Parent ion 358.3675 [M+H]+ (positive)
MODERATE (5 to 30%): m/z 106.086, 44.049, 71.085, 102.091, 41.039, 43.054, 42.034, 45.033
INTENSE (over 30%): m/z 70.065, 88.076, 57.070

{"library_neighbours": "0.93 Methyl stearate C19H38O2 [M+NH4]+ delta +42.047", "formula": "C22H47NO2", "diagnostic_ions": "57.070 = butyl cation", "class": "Organic nitrogen compounds > Organonitrogen compounds > Amines", "name": "Stearyldiethanolamine", "smiles": "CCCCCCCCCCCCCCCCCCN(CCO)CCO", "instrument": "Orbitrap ID-X", "collision_energy": "NCE 60%"}
